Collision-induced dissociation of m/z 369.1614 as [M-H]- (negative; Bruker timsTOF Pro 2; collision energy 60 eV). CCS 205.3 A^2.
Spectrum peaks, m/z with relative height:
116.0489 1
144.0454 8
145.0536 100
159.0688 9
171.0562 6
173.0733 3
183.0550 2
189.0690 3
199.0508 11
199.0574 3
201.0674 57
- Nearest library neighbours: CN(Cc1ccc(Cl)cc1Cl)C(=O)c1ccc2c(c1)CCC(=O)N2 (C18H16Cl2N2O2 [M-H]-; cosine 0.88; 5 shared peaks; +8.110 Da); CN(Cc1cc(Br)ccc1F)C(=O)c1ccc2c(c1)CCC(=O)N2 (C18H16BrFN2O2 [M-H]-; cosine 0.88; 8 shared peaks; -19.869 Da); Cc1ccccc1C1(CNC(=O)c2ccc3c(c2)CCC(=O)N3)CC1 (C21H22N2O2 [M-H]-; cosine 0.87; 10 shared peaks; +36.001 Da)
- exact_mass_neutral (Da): 370.1681
- From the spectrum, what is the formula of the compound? C24H22N2O2
- What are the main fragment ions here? 201.0674 C11H9N2O2-, 171.0562 C10H7N2O-, 159.0688 C10H9NO-, 145.0536 C9H7NO-, 144.0454 C9H6NO-
- List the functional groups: amide, lactam, benzene ring
- Assigned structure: O=C1CCc2cc(C(=O)NCC(c3ccccc3)c3ccccc3)ccc2N1
